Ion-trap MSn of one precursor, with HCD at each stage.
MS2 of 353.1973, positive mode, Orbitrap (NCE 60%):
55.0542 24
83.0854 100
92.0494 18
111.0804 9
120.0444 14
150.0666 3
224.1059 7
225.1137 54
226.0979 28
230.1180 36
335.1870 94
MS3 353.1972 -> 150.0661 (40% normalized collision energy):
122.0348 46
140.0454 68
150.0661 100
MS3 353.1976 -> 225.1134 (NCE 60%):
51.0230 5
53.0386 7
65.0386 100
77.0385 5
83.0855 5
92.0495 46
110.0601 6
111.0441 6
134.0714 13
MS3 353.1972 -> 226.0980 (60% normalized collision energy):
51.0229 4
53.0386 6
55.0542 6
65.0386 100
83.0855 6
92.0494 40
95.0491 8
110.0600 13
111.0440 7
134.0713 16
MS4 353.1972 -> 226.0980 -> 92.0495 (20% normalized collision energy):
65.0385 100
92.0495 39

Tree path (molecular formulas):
C20H25N4O2+ -(C13H17NO)-> C7H8N3O+
C20H25N4O2+ -(C7H12O2)-> C13H13N4+
C20H25N4O2+ -(C7H13NO)-> C13H12N3O+ -(C7H6N2O)-> C6H6N+
1. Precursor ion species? [M+H]+
2. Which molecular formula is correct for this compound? C20H24N4O2
3. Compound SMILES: C1CCn2nc(NC(=O)c3cccc(NC(=O)C4CCCCC4)c3)cc21
4. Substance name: 3-cyclohexaneamido-N-{4H,5H,6H-pyrrolo[1,2-b]pyrazol-2-yl}benzamide
